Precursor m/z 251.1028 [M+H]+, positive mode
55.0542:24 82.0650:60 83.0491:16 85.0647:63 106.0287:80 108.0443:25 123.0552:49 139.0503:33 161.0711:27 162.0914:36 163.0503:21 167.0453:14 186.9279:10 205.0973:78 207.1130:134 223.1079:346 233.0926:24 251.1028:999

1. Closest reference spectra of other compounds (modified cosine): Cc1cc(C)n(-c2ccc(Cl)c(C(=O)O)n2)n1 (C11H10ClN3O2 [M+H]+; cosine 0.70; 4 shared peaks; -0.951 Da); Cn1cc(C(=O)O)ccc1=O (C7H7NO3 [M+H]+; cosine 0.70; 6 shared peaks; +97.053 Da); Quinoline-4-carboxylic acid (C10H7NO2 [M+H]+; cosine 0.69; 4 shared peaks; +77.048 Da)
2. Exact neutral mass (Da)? 250.0954
3. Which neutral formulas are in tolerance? C12H14N2O4 (+0.7 ppm), C9H15FN2O5 (-3.9 ppm), C7H15ClN6O2 (+4.1 ppm), C13H10N6 (-4.7 ppm); 6 CHNOPSFCl formulas within 5 ppm
4. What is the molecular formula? C12H14N2O4
5. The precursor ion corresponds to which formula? C12H15N2O4+
6. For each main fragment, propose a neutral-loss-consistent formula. 223.1079 C11H15N2O3+; 207.1130 C11H15N2O2+; 205.0973 C11H13N2O2+; 106.0287 C6H4NO+; 85.0647 C5H9O+
7. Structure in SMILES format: O=C(NCC1CCCO1)c1ccnc(C(=O)O)c1
8. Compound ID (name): 4-{[(oxolan-2-yl)methyl]carbamoyl}pyridine-2-carboxylic acid
9. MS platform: Orbitrap ID-X
10. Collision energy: NCE 20
